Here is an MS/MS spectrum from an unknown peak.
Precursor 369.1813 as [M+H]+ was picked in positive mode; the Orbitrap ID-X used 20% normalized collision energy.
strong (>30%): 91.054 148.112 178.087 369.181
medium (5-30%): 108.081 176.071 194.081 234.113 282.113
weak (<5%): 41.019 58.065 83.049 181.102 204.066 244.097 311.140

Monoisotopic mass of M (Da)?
368.1736
Elemental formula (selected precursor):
C21H25N2O4+
Major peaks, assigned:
178.087 C10H12NO2+; 148.112 C10H14N+; 91.054 C7H7+
m/z 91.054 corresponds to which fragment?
C7H7+
Loss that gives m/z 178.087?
C11H13NO2
Class-specific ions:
91.054 = benzyl/tropylium
Formula:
C21H24N2O4
Compute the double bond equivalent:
11
Chemical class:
Organooxygen compounds / Ethers
Which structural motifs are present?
amide, benzene ring
Give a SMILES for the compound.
CC1(C)OC(C(=O)NCc2ccccc2)C(C(=O)NCc2ccccc2)O1
